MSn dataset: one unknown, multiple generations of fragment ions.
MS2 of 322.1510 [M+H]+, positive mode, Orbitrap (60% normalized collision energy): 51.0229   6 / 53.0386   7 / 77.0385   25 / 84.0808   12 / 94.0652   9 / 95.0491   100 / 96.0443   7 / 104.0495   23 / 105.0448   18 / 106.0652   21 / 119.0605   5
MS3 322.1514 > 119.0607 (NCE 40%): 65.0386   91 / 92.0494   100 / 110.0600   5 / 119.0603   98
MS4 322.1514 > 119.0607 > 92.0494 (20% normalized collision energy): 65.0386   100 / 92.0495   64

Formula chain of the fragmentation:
C14H20N5O4+ -(C7H13N3O4)-> C7H7N2+ -(CHN)-> C6H6N+
- Proposed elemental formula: C14H19N5O4
- Please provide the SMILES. [N-]=[N+]=Nc1ccccc1COC(=O)NCCCCC(N)C(=O)O
